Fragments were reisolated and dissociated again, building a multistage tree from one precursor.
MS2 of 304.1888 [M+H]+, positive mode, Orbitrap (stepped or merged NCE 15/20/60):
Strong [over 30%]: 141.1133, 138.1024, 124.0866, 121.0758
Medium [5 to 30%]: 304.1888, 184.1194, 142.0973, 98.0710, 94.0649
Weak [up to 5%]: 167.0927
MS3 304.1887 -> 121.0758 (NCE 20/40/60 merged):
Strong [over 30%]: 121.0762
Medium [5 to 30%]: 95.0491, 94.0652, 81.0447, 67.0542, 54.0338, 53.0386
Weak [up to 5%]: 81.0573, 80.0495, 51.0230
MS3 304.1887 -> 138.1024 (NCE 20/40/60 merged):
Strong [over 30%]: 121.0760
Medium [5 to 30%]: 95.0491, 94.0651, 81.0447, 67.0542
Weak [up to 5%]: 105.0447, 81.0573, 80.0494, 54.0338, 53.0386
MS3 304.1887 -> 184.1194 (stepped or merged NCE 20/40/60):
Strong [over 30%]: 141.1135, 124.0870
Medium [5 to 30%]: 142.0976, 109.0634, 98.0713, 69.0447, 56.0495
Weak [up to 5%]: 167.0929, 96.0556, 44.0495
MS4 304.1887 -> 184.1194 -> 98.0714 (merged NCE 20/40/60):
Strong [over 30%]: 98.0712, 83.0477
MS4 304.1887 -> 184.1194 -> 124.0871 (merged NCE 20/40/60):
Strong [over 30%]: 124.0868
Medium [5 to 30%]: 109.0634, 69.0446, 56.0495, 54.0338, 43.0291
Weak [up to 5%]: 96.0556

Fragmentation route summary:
C14H22N7O+ -(C7H13N5O)-> C7H9N2+
C14H22N7O+ -(C7H10N4O)-> C7H12N3+
C14H22N7O+ -(C7H8N2)-> C7H14N5O+ -(C3H6N2O)-> C4H8N3+
C14H22N7O+ -(C7H8N2)-> C7H14N5O+ -(CH4N2O)-> C6H10N3+
Q: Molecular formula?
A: C14H21N7O
Q: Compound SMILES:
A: c12[nH]ncc1CCCC2NC(=O)NC(C)c1n[nH]c(CC)n1
